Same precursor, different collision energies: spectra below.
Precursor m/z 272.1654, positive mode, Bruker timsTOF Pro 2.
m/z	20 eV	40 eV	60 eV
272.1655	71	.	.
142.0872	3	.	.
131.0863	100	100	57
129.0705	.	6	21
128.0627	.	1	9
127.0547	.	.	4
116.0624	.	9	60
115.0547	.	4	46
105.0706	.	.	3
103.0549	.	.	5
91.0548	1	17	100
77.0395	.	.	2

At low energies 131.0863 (C10H11+) dominates the spectrum; 91.0548 (C7H7+) does so at high energies.
Question: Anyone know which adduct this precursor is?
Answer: [M+H]+
Question: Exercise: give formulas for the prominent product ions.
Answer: 131.0863 C10H11+; 129.0705 C10H9+; 116.0624 C9H8+; 115.0547 C9H7+; 91.0548 C7H7+
Question: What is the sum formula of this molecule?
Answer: C17H21NO2
Question: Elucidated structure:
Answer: O=C(O)C1CC2CCC1N2Cc1ccc2c(c1)CCC2
